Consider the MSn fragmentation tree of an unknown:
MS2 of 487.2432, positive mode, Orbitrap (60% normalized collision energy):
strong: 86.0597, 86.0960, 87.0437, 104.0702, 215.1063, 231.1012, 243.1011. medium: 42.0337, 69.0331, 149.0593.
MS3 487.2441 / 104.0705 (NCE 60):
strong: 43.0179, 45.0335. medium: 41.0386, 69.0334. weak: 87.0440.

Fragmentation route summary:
C26H35N2O7+, minus C22H25NO5 gives C4H10NO2+
adduct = [M+H]+
formula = C26H34N2O7
smiles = Cc1c(OCC(=O)NC(CC(C)C)C(=O)NCCCC(=O)O)ccc2c3c(c(=O)oc12)CCCC3
name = EiM07-17383
